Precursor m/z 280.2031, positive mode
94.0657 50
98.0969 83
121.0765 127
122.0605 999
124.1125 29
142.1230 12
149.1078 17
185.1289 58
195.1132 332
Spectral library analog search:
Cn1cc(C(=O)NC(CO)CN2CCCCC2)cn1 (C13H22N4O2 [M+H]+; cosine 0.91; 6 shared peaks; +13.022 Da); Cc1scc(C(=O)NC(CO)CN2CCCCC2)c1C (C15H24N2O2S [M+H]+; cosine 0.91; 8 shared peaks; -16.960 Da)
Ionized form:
[M+H]+
Neutral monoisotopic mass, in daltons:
279.1947
Write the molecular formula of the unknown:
C15H25N3O2
What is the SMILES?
Cc1ccc(C(=O)NC(CO)CN2CCCCC2)n1C
Name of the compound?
N-[1-hydroxy-3-(piperidin-1-yl)propan-2-yl]-1,5-dimethyl-1H-pyrrole-2-carboxamide
Instrument:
Bruker timsTOF Pro 2
Which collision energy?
40 eV
